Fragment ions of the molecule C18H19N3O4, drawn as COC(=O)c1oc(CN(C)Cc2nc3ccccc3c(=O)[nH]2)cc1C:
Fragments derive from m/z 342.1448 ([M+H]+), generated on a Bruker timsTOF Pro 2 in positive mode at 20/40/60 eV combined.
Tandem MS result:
[65.0389,27] (C5H5+), [82.0416,36], [93.0337,106] (C6H5O+), [97.0650,86] (C6H9O+), [125.0601,230] (C7H9O2+), [153.0553,999] (C8H9O3+), [342.1452,110] (C18H20N3O4+)
CCS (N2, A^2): 176.2
